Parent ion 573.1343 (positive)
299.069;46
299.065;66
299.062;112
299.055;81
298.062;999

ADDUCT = [2M+Na]+
FORMULA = C13H13N3O2S
PRECURSOR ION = C26H26N6NaO4S2+
FRAGMENTS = 298.062 C13H13N3NaO2S+
INSTRUMENT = Bruker timsTOF Pro 2
COLLISION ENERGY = 20 eV
CCS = 236.1
